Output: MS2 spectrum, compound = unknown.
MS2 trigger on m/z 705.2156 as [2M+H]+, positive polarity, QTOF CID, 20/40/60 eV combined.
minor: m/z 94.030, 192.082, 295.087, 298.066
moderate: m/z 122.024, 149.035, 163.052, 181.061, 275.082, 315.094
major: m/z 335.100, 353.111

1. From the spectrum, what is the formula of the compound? C17H15F3N2O3
2. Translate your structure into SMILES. O=C(c1cccc(=O)[nH]1)N1CC(O)CC1c1ccccc1C(F)(F)F
